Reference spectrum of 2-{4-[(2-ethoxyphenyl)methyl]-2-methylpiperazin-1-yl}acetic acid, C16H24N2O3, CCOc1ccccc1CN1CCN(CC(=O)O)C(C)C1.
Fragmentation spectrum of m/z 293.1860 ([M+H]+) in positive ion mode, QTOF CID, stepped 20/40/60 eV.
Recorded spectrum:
[(77.040,0.07) "C6H5+", (79.055,0.04) "C6H7+", (91.055,0.62) "C7H7+", (107.050,0.15) "C7H7O+", (107.086,0.10) "C8H11+", (117.071,0.03) "C9H9+", (135.081,1.00) "C9H11O+", (293.186,0.57) "C16H25N2O3+"]
